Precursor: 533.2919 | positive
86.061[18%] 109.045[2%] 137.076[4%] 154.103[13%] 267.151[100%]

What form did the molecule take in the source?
[2M+H]+
Which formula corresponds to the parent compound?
C14H19FN2O2
Main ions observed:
267.151 C14H20FN2O2+; 154.103 C9H13FN+; 86.061 C4H8NO+
Key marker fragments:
109.045 = fluorobenzyl
Give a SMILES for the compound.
CC(Cc1ccccc1F)NC(=O)C1CC(O)CN1
Name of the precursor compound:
N-[1-(2-fluorophenyl)propan-2-yl]-4-hydroxypyrrolidine-2-carboxamide
Which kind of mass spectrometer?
Bruker timsTOF Pro 2
CE:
20/40/60 eV combined
Collision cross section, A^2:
218.4
